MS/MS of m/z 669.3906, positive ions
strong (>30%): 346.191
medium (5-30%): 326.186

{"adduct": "[2M+Na]+", "neutral_mass": "323.2009", "formula": "C17H26FN3O2", "instrument": "Bruker timsTOF Pro 2", "collision_energy": "20/40/60 eV combined", "ccs": "260.0"}
